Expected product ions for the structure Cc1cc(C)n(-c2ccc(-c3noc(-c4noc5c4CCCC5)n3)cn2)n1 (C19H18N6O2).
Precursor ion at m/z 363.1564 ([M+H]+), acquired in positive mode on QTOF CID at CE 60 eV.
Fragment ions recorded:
103.0291 [0.265],
119.0243 [0.218],
131.0604 [0.163],
150.0559 [0.158],
155.0610 [0.407] = C10H7N2+,
156.0686 [0.642] = C10H8N2+,
158.0714 [0.348] = C9H8N3+,
171.0562 [0.285],
172.0631 [0.324],
174.0675 [0.181] = C9H8N3O+,
199.0983 [1.000],
215.0934 [0.570]
CCS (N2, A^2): 195.7
